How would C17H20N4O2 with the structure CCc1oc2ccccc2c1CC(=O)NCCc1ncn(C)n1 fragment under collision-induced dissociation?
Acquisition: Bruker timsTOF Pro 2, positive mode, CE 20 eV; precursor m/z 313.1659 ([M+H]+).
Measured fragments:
"ProductMz","INTENSITY %","Ion"
"313.166","100","C17H21N4O2+"
"127.098","54","C5H11N4+"
"159.081","51","C11H11O+"
"187.076","18","C12H11O2+"
"295.156","17","C17H19N4O+"
"110.072","10","C5H8N3+"
"153.077","3","C6H9N4O+"
Ion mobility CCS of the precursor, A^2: 175.2
